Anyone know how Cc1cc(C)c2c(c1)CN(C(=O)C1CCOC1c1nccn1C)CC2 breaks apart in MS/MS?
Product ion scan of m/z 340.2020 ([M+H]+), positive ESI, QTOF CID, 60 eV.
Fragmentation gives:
130.0748=1.000
173.0843=0.854 C11H11NO+
170.0974=0.795 C12H12N+
145.0993=0.677
111.0558=0.489 C5H7N2O+
155.0737=0.481 C11H9N+
128.0626=0.470 C10H8+
105.0708=0.426 C8H9+
133.0769=0.425 C8H9N2+
129.0707=0.338 C10H9+
115.0551=0.277 C9H7+
158.0611=0.245 C10H8NO+
109.0406=0.244 C5H5N2O+
154.0657=0.233 C11H8N+
143.0864=0.221 C11H11+
117.0708=0.217 C9H9+
Ion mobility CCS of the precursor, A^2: 185.2
